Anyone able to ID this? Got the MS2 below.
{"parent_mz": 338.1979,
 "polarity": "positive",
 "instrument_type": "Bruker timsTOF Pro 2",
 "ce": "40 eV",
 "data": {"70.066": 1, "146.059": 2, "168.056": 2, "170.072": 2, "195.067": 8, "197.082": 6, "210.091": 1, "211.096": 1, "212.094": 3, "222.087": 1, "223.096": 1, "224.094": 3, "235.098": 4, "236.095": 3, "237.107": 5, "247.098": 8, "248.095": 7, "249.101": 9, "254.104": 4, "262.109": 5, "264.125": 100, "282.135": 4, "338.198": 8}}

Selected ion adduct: [M+H]+. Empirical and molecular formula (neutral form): C19H23N5O. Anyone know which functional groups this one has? aniline nitrogen; benzene ring; pyrrolidine; imidazole; pyrimidine. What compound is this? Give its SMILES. CC(C)COC1CCN(c2ncnc3c2ncn3-c2ccccc2)C1.
